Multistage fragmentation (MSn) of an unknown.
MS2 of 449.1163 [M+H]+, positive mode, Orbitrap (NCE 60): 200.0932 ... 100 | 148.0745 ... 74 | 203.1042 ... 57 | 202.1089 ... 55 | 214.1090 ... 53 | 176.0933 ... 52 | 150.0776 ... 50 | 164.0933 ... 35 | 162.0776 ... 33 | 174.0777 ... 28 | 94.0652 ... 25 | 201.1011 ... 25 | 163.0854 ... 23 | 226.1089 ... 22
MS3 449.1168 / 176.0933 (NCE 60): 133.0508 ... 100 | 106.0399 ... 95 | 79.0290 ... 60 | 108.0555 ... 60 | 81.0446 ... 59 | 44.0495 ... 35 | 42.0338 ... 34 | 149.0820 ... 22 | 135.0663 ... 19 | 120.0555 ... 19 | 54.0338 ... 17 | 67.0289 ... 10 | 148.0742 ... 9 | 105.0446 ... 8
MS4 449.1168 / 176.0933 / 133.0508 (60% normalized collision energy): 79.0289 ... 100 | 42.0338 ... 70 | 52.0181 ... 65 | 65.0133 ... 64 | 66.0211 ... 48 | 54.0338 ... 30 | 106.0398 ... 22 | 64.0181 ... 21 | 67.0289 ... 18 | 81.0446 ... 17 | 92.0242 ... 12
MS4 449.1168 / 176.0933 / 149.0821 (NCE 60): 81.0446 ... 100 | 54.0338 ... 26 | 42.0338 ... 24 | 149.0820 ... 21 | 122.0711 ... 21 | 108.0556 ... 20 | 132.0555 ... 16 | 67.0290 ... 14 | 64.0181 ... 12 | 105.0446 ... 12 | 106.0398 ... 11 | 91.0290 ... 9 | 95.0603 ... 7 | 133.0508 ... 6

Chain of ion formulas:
C19H22ClN6O3S+, minus C11H12ClNO3S gives C8H10N5+, minus C2H5N gives C6H5N4+
C19H22ClN6O3S+, minus C11H12ClNO3S gives C8H10N5+, minus CHN gives C7H9N4+
1. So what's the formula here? C19H21ClN6O3S
2. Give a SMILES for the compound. COc1ccc(Cl)cc1S(=O)(=O)N1CC2CN(c3ncnc4c3ncn4C)CC2C1
